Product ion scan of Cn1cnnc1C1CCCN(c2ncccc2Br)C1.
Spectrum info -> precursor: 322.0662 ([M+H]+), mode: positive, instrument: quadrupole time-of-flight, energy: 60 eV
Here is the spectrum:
strong (>30%): 134.0718 135.0797 150.1032 155.9449 198.9873
medium (5-30%): 92.0503 96.0563 97.0647 107.0610 108.0567 108.0685 110.0723 119.0608 136.0876 138.1031 148.0872
CCS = 158.5
